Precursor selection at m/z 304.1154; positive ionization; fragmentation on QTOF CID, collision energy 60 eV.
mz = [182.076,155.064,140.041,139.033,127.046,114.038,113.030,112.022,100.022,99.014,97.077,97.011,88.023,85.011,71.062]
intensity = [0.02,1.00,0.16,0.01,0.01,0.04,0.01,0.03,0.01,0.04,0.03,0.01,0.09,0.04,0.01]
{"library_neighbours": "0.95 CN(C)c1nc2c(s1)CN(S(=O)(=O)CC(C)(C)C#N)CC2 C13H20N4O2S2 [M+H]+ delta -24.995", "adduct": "[M+H]+", "formula": "C12H21N3O2S2", "precursor_ion": "C12H22N3O2S2+", "smiles": "CCCCS(=O)(=O)N1CCc2nc(N(C)C)sc2C1"}
